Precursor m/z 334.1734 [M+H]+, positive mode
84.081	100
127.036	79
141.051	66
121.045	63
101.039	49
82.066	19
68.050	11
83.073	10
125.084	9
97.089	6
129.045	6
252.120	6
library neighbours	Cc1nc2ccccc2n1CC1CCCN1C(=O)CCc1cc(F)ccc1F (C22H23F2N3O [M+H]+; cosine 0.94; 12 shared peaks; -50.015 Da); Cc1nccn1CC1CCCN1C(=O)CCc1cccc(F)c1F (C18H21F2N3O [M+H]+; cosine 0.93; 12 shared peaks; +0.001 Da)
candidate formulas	C9H24FN5O7 (+0.4 ppm), C18H21F2N3O (+2.6 ppm), C12H23F4N3O3 (-4.3 ppm), C10H25F2N5O3S (+4.5 ppm); 32 CHNOPSFCl formulas within 10 ppm
formula	C18H21F2N3O
smiles	Cc1nccn1CC1CCCN1C(=O)CCc1cc(F)ccc1F
name	3-(2,5-difluorophenyl)-1-{2-[(2-methyl-1H-imidazol-1-yl)methyl]pyrrolidin-1-yl}propan-1-one
instrument	Bruker timsTOF Pro 2
collision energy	60 eV
ccs	168.1
